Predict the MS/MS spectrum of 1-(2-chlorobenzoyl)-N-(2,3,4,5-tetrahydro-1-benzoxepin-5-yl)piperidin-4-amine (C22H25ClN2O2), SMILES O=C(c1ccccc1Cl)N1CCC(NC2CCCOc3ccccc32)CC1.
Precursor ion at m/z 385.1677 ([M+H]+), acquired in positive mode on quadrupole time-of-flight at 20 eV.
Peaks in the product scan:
138.995 3
147.081 63
222.069 13
239.095 100
385.169 4
Collision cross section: 184.8
